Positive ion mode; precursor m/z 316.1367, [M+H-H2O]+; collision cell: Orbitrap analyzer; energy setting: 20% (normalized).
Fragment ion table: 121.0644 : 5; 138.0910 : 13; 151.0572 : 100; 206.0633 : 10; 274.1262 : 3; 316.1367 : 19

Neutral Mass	333.1399
Formula	C18H23NO3S
Fragments	274.1262 C16H20NOS+, 206.0633 C11H12NOS+, 151.0572 C9H11S+, 138.0910 C8H12NO+, 121.0644 C8H9O+
Groups	amide, alcohol, furan, thiophene
Smiles	Cc1cc(C(O)CNC(=O)C2(c3cccs3)CCCC2)c(C)o1
Name	N-(2-(2,5-dimethylfuran-3-yl)-2-hydroxyethyl)-1-(thiophen-2-yl)cyclopentane-1-carboxamide
